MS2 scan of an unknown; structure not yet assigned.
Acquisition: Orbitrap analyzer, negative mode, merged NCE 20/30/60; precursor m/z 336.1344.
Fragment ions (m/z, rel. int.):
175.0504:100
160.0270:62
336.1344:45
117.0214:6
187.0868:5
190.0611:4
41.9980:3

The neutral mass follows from [M-H]- as 336.1344 + 1.0073 = 337.1417 Da.
Got 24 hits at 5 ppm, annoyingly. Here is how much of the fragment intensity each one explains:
C13H20N7O2P +0.2 ppm, 100%
C9H17F2N9O3 -1.7 ppm, 42%
C12H16FN9O2 +1.7 ppm, 100%
C19H19N3O3 -2.9 ppm, 100%
C10H21FN7O3P -3.2 ppm, 42%
Candidate C19H19N3O3 preferred (-2.9 ppm, RDBE 12); candidates such as C13H20N7O2P achieve the same coverage only with more heteroatom kinds.
Key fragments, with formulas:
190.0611 C9H8N3O2-, loss of C10H10O
187.0868 C11H11N2O-, loss of C8H7NO2
117.0214 C7H3NO-, loss of C12H15N2O2
41.9980 CNO-, loss of C18H18N2O2; cyanate
Substructures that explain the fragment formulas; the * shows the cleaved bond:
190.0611 *c1ccc(C(=O)Nc2nnc(*)o2)cc1
187.0868 *c1nnc(Cc2ccc(C)cc2C)o1
117.0214 *NC(=O)c1ccc(*)cc1
Conclusion: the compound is c1(C(=O)Nc2nnc(Cc3ccc(C)cc3C)o2)ccc(OC)cc1, formula C19H19N3O3.
